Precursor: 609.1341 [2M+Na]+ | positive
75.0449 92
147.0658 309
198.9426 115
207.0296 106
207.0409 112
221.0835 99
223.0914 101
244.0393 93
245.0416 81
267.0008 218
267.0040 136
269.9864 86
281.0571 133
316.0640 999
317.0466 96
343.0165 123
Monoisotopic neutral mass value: 293.0722
Write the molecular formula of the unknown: C14H15NO4S
Double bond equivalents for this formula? 8
Functional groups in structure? ester; methoxy; benzene ring; thiazole
Annotation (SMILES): CCOC(=O)c1nc(-c2ccc(OC)c(OC)c2)cs1
Instrument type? Bruker timsTOF Pro 2
CE: 60 eV
Collision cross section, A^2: 227.7
